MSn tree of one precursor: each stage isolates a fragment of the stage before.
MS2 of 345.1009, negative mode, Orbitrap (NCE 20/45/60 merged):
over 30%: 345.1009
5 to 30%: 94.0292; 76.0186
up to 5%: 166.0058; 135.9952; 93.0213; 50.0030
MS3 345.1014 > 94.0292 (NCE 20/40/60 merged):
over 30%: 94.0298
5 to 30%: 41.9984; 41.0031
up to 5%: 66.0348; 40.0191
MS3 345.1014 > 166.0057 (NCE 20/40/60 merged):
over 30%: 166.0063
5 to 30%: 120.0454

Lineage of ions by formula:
C18H18ClN2O3- -(C13H14ClNO2)-> C5H4NO-
C18H18ClN2O3- -(C10H13NO2)-> C8H5ClNO-
ADDUCT	[M-H]-
FORMULA	C18H19ClN2O3
SMILES	O=C(NCc1ccc(Cl)cc1)c1ccc(OCC2CCCO2)nc1
